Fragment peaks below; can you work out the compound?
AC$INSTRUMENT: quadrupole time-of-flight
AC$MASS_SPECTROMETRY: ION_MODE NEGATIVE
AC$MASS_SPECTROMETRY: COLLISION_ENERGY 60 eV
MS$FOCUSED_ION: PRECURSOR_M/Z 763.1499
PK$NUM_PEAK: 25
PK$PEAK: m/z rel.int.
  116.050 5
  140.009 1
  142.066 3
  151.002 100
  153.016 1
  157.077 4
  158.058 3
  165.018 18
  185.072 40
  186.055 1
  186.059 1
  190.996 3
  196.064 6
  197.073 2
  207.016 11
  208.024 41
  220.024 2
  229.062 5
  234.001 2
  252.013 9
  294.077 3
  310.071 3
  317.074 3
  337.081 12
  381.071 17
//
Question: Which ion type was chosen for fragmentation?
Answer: [2M-H]-
Question: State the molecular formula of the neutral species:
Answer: C20H15FN2O3S
Question: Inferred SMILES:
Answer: O=C(NC(Cc1c[nH]c2ccccc12)C(=O)O)c1cc2cc(F)ccc2s1
Question: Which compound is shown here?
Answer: (2S)-2-[(5-fluoro-1-benzothiophen-2-yl)formamido]-3-(1H-indol-3-yl)propanoic acid
